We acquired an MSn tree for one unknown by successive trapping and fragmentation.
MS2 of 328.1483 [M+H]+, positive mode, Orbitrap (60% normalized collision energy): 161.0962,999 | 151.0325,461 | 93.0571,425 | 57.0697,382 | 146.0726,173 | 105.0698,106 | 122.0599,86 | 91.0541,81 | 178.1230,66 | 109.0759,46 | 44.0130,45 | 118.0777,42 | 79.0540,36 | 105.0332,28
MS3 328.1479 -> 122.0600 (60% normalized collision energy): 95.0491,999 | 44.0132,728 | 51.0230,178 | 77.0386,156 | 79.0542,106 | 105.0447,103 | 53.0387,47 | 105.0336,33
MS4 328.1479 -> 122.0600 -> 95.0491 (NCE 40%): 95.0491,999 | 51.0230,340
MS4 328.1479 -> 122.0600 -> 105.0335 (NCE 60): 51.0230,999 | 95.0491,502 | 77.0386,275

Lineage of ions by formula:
C18H22N3OS+ -(C11H14N2S)-> C7H8NO+ -(CHN)-> C6H7O+
C18H22N3OS+ -(C11H14N2S)-> C7H8NO+ -(H3N)-> C7H5O+
Formula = C18H21N3OS
Smiles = CC(C)(C)c1ccc(C(=O)NC(=S)Nc2ccc(N)cc2)cc1
Name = Tenovin-3
